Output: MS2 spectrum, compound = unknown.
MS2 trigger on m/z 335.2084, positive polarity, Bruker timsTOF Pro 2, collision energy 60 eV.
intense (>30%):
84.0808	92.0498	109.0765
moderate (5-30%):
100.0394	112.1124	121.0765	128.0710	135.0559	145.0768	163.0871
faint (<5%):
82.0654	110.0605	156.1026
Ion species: [M+H]+
Based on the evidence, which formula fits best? C17H26N4O3
Translate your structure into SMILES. CCOC1CCN(C(=O)NCCC(=O)Nc2ccc(C)cn2)CC1
